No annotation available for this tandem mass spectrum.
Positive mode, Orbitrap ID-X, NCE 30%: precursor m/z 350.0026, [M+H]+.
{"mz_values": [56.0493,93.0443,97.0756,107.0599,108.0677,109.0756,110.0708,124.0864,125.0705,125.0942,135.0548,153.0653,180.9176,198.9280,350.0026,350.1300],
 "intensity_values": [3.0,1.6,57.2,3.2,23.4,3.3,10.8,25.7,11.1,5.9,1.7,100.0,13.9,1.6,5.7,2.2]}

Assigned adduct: [M+H]+. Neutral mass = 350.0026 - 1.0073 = 348.9953 Da.
Formula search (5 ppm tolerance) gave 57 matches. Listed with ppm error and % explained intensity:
C10H12N3O5PS2 -0.8 ppm, 94%
C12H11Cl2FN3O2P +0.9 ppm, 94%
C11H12ClN3O4S2 -1.3 ppm, 100%
C9H12Cl2F2N3O3P -2.3 ppm, 100%
Equal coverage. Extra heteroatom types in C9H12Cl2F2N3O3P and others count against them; C11H12ClN3O4S2 stands (-1.3 ppm, RDBE 7).
Formulas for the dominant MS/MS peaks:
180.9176 C4H2ClO2S2+, loss of C7H11N3O2
153.0653 C7H9N2O2+, loss of C4H4ClNO2S2
124.0864 C6H10N3+, loss of C5H3ClO4S2
108.0677 C6H8N2+, loss of C5H5ClNO4S2
97.0756 C5H9N2+, loss of C6H4ClNO4S2
Thus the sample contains 2-(5-chlorothiophene-2-sulfonamido)-2-(1,5-dimethyl-1H-pyrazol-4-yl)acetic acid (C11H12ClN3O4S2), drawn as Cc1c(C(NS(=O)(=O)c2ccc(Cl)s2)C(=O)O)cnn1C.
